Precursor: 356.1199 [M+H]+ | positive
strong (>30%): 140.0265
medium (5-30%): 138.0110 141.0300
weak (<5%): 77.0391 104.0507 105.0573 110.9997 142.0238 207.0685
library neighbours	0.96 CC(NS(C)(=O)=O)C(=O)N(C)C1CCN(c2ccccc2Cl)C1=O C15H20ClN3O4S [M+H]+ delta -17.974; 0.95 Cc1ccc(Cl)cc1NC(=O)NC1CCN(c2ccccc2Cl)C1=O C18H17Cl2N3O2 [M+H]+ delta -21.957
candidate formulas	C13H17N5O7 (-0.5 ppm), C16H22ClN3O2S (+1.4 ppm), C12H22ClN3O7 (-5.6 ppm), C18H23Cl2NO2 (+5.7 ppm); 87 CHNOPSFCl formulas within 10 ppm
formula	C16H22ClN3O2S
precursor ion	C16H23ClN3O2S+
diagnostic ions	77.0391 = phenyl
smiles	CSCCC(N)C(=O)N(C)C1CCN(c2ccccc2Cl)C1=O
instrument	Bruker timsTOF Pro 2
collision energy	60 eV
ccs	181.0
